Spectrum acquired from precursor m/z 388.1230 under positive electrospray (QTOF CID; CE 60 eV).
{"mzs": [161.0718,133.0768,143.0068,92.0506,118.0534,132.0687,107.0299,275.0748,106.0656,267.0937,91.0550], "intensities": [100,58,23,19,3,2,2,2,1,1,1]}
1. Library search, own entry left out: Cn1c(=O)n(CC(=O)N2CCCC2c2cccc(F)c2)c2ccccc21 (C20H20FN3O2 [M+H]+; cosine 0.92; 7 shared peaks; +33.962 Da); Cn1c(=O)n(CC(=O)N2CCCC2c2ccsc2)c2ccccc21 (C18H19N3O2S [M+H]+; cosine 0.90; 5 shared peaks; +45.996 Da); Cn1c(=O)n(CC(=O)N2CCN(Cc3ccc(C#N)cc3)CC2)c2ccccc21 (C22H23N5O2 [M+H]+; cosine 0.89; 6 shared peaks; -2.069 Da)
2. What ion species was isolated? [M+H]+
3. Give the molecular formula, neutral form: C20H19ClFN3O2
4. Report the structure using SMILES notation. Cn1c(=O)n(CC(=O)N(Cc2c(F)cccc2Cl)C2CC2)c2ccccc21
